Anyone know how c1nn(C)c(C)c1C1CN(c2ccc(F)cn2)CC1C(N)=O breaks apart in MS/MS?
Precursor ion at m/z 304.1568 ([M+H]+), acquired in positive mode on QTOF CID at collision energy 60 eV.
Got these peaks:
[230.0963,9]
[229.0895,16]
[201.0809,9]
[134.0719,15]
[133.0766,17]
[125.0519,51]
[123.0926,25]
[121.0769,11]
[109.0769,45]
[98.0410,12]
[96.0250,100]
[76.0188,13]
